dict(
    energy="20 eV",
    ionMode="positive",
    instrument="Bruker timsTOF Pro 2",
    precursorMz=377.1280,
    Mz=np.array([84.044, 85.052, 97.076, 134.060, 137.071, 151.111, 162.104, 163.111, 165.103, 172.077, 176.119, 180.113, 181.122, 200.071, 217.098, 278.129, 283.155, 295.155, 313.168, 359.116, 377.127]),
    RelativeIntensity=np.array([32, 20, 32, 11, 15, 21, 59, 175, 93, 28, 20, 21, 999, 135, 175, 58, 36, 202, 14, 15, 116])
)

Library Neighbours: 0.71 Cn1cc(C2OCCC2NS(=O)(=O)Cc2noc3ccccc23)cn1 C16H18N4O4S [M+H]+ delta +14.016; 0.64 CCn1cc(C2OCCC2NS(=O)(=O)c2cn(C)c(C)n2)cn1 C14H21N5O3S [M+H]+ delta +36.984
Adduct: [M+H]+
Neutral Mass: 376.1205
Formula: C17H20N4O4S
Precursor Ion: C17H21N4O4S+
Fragments: 165.103 C9H13N2O+, 162.104 C9H12N3+, 97.076 C5H9N2+, 84.044 C4H6NO+
Smiles: CCn1cc(C2OCCC2NS(=O)(=O)Cc2noc3ccccc23)cn1
Name: 1-(1,2-benzoxazol-3-yl)-N-[(2R,3S)-2-(1-ethyl-1H-pyrazol-4-yl)oxolan-3-yl]methanesulfonamide
